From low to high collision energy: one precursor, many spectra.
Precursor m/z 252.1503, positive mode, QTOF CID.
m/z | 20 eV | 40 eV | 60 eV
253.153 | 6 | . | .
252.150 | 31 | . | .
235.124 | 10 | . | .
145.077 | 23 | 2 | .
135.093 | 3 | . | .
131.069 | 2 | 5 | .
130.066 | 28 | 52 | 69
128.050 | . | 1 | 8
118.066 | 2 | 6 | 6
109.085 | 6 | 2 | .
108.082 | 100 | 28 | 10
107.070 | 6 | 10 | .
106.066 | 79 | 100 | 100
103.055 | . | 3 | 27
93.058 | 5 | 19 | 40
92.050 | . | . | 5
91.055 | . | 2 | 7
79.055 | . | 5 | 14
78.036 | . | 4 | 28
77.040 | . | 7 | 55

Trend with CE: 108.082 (C7H10N+) dominant early, 106.066 (C7H8N+) dominant late.
Q: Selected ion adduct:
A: [M+H]+
Q: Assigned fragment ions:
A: 235.124 C16H15N2+, 145.077 C9H9N2+, 130.066 C9H8N+, 108.082 C7H10N+, 106.066 C7H8N+, 93.058 C6H7N+, 78.036 C5H4N+, 77.040 C6H5+
Q: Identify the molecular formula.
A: C16H17N3
Q: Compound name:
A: [(1H-indol-2-yl)methyl][(2-methylpyridin-3-yl)methyl]amine
Q: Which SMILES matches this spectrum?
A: Cc1ncccc1CNCc1cc2ccccc2[nH]1
